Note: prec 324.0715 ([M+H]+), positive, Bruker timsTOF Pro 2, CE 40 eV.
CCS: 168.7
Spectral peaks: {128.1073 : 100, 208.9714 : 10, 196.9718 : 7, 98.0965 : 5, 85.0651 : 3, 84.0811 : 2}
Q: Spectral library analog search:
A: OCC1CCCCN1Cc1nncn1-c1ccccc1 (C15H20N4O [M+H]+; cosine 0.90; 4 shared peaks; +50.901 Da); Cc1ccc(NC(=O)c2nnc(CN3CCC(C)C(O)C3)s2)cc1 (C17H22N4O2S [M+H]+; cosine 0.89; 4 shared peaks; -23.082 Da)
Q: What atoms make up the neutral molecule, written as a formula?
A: C14H18BrN3O
Q: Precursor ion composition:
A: C14H19BrN3O+
Q: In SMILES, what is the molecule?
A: CC1CCN(Cc2nc3cc(Br)ccc3[nH]2)CC1O
Q: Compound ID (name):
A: 1-[(5-bromo-1H-1,3-benzodiazol-2-yl)methyl]-4-methylpiperidin-3-ol
